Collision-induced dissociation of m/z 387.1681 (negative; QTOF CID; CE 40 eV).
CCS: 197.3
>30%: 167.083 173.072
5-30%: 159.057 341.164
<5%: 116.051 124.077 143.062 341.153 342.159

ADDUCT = [M+HCOO]-
PRECURSOR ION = C19H23N4O5-
FORMULA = C18H22N4O3
RDBE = 10
SMILES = Cc1cccc2c(=O)n(CC(=O)N3CCCCC3CC(N)=O)cnc12
